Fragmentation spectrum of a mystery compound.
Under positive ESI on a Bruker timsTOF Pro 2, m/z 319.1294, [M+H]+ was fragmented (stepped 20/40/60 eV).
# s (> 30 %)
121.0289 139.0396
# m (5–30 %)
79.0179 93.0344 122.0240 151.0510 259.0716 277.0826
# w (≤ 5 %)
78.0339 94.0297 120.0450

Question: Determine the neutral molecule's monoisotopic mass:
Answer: 318.1216
Question: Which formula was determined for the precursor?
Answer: C16H19N2O5+
Question: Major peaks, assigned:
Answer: 139.0396 C7H7O3+; 122.0240 C6H4NO2+; 121.0289 C7H5O2+
Question: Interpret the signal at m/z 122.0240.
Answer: C6H4NO2+
Question: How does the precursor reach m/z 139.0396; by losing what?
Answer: C9H12N2O2
Question: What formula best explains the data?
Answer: C16H18N2O5
Question: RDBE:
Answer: 9
Question: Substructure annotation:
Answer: carboxylic acid, amide, pyridine, furan
Question: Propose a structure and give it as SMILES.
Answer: Cc1oc(CNC(=O)c2ccc(OC(C)C)nc2)cc1C(=O)O
